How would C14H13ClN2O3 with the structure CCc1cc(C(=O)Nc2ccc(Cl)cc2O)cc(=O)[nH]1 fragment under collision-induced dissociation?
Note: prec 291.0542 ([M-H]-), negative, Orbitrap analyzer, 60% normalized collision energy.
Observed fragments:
strong (>30%): 167.9852 132.0085
medium (5-30%): 273.0432 151.9904 147.0561 122.0606 94.0656 76.0187 41.9980
